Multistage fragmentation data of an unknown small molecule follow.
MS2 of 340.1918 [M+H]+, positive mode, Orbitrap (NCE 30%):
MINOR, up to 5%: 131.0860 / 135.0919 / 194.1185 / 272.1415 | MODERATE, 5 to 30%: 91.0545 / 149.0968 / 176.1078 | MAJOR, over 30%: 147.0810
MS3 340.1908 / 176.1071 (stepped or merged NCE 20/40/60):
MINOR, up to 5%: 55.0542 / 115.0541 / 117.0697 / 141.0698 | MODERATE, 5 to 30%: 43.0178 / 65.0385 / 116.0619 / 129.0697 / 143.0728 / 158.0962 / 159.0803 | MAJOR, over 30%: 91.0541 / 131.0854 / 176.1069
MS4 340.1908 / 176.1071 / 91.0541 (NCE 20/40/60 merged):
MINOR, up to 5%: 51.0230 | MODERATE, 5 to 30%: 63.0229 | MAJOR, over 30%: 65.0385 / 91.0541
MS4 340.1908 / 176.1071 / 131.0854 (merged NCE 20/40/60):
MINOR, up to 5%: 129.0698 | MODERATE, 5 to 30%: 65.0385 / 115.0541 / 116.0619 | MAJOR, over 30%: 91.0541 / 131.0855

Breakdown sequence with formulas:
C21H26NO3+, minus C10H12O2 gives C11H14NO+, minus C4H7NO gives C7H7+
C21H26NO3+, minus C10H12O2 gives C11H14NO+, minus CH3NO gives C10H11+
FORMULA	C21H25NO3
SMILES	CC(O)(CCc1ccccc1)C(=O)NC1CCCOc2ccccc21
